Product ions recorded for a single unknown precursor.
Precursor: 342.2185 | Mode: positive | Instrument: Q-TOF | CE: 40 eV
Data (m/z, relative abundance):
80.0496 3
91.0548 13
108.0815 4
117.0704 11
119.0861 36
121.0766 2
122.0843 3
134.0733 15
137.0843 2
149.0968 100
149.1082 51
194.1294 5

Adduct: [M+H]+
Formula: C20H27N3O2
Smiles: CCC(c1ccncc1)N(C)C(=O)NC(C)c1cc(C)ccc1OC
